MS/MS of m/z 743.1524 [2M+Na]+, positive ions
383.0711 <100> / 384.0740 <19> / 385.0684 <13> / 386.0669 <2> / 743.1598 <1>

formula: C14H20N2O5S2
rdbe: 6
instrument: Bruker timsTOF Pro 2
collision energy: 20 eV
ccs: 259.8
